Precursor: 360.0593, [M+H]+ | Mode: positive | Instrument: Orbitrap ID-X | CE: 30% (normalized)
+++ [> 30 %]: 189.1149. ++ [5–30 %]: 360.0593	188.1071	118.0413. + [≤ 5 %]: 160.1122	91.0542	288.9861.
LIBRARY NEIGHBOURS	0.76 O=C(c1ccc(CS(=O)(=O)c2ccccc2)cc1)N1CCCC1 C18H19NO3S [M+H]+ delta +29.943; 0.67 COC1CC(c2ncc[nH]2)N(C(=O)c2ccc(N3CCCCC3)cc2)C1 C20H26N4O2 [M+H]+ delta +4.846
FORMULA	C18H18BrNO2
FRAGMENTS	189.1149 C12H15NO+; 188.1071 C12H14NO+; 160.1122 C11H14N+; 118.0413 C8H6O+
SMILES	O=C(c1ccc(COc2ccc(Br)cc2)cc1)N1CCCC1
NAME	1-{4-[(4-bromophenoxy)methyl]benzoyl}pyrrolidine
